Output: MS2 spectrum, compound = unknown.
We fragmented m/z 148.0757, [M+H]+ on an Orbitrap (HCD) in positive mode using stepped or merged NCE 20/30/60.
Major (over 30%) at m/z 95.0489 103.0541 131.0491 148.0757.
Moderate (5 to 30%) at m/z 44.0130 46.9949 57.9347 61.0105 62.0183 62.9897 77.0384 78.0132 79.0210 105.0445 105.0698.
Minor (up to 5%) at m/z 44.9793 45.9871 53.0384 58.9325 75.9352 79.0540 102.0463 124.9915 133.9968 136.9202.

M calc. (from [M+H]+): 148.0757 - 1.0073 = 147.0684 Da
Nothing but C9H9NO fits inside 5 ppm (+0.1 ppm off, RDBE 6).
Taking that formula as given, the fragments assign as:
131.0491 C9H7O+, loss of ammonia (H3N)
105.0698 C8H9+, loss of isocyanic acid (CHNO)
103.0541 C8H7+, loss of formamide (or NH3 + CO) (CH3NO)
77.0384 C6H5+, loss of C3H5NO; phenyl
44.0130 CH2NO+, loss of C8H8
For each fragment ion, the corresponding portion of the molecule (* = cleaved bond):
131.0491 *C(=O)C=Cc1ccccc1
105.0698 *C=Cc1ccccc1
103.0541 *C=Cc1ccccc1
77.0384 *c1ccccc1
The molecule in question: Cinnamamide (C9H9NO), SMILES NC(=O)C=Cc1ccccc1.
Predicted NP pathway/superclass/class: Shikimates and Phenylpropanoids / Phenylpropanoids (C6-C3)
Known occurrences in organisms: Penstemon whippleanus
